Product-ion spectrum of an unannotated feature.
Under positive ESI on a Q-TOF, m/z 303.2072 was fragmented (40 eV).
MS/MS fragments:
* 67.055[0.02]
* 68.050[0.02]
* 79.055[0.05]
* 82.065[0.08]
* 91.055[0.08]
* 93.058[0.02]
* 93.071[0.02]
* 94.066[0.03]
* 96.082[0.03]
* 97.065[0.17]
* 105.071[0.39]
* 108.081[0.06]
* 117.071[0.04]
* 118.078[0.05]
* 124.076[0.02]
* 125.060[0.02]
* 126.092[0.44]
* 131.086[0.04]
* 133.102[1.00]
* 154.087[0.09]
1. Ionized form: [M+H]+
2. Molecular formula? C18H26N2O2
3. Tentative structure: CC(C)c1ccc(CNC(=O)C23CCOCC2CNC3)cc1
